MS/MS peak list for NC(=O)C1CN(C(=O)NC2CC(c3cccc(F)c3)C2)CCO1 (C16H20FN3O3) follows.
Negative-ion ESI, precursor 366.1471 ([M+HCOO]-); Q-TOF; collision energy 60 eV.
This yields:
ms2 = [
    (74.0245, 0.237, "C2H4NO2-"),
    (93.0450, 0.124, "C5H5N2-"),
    (111.0594, 0.038),
    (129.0660, 1.000, "C5H9N2O2-"),
    (130.0625, 0.045, "C4H8N3O2-"),
    (132.0456, 0.028)
]
CCS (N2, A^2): 188.6
